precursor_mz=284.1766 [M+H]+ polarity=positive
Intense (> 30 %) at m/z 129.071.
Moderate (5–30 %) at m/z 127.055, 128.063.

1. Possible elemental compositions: C17H21N3O (+3.0 ppm), C7H19F2N9O (+4.5 ppm), C11H23F2N3O3 (-5.0 ppm), C10H18FN9 (+8.5 ppm); 14 CHNOPSFCl formulas within 10 ppm
2. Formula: C17H21N3O
3. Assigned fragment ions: 129.071 C10H9+; 128.063 C10H8+; 127.055 C10H7+
4. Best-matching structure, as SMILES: CC(C)(C)c1nc(CN2C3CCC2c2ccccc23)no1
5. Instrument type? Bruker timsTOF Pro 2
6. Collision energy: 40 eV
7. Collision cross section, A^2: 173.3
